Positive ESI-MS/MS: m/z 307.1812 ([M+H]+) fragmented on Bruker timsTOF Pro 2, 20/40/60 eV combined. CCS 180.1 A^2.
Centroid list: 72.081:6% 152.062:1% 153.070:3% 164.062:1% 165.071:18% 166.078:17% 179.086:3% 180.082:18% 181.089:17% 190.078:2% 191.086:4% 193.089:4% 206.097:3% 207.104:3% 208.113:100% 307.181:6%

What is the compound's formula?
C20H22N2O
Structure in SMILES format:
CC(Nc1ccc2c(c1)Cc1ccccc1-2)C(=O)N1CCCC1
